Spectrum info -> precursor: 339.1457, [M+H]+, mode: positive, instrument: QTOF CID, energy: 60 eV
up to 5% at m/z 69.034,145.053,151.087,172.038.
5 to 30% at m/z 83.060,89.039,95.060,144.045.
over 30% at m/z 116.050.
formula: C18H18N4O3
rdbe: 12
smiles: Cn1nccc1C1OCCC1NC(=O)c1cc(O)nc2ccccc12
